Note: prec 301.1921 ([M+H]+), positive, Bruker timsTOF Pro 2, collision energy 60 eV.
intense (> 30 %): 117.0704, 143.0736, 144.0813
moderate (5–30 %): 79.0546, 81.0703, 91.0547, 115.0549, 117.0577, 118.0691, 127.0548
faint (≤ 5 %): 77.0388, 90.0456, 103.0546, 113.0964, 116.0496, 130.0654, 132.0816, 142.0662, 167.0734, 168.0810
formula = C18H24N2O2
smiles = COC1(C(=O)NCCc2c[nH]c3ccccc23)CCCCC1
